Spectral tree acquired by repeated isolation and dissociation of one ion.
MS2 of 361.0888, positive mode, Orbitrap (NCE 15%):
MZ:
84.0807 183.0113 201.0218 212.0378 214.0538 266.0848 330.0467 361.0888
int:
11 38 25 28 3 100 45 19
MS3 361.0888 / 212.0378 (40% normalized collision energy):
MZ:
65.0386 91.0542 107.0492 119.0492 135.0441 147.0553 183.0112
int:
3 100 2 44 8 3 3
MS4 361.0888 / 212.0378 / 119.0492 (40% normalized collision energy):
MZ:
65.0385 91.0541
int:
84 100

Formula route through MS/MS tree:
C14H21N2O5S2+, minus C5H11NO2S gives C9H10NO3S+, minus CH3NO2S gives C8H7O+
Adduct: [M+H]+
Formula: C14H20N2O5S2
Smiles: CNS(=O)(=O)C1CCN(S(=O)(=O)c2cccc3c2OCC3)CC1
